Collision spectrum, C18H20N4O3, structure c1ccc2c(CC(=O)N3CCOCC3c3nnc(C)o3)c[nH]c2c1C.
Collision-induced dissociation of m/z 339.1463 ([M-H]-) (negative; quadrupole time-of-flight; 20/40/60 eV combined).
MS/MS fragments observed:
130.0661 ... 10; 138.0672 ... 14; 142.0665 ... 20; 144.0816 ... 52; 170.0605 ... 14; 188.0717 ... 46; 339.1463 ... 100
Collision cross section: 178.1
